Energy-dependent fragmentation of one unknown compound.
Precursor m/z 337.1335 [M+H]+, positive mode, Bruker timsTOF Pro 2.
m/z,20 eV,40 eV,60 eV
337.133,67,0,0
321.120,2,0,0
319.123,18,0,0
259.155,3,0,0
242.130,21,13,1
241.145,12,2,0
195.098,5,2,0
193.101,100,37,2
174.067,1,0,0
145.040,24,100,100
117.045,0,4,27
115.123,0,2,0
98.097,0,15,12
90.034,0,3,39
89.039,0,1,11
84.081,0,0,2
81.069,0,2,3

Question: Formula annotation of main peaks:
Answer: 319.123 C15H19N4O2S+; 242.130 C14H16N3O+; 241.145 C14H17N4+; 145.040 C8H5N2O+; 117.045 C7H5N2+; 98.097 C6H12N+; 90.034 C6H4N+
Question: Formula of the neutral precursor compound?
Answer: C15H20N4O3S
Question: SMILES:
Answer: CS(=O)(=O)NCC1CCCCN1C(=O)c1n[nH]c2ccccc12
